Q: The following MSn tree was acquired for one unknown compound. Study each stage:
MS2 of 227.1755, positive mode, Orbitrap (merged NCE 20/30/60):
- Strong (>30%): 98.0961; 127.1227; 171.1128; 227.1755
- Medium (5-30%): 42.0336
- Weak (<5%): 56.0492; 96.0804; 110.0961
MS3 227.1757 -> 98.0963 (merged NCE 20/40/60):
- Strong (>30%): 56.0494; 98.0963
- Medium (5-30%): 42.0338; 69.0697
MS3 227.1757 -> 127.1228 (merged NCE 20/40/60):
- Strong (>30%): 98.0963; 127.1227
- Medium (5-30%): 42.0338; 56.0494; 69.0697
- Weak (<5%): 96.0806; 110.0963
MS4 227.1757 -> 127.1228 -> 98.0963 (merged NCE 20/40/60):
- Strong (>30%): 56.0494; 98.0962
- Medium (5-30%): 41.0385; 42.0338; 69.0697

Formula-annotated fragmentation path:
C12H23N2O2+ -(C6H11NO2)-> C6H12N+
C12H23N2O2+ -(C5H8O2)-> C7H15N2+ -(CH3N)-> C6H12N+
Adduct	[M+H]+
Formula	C12H22N2O2
Smiles	CC(C)(C)OC(=O)N1CC2(CCNCC2)C1
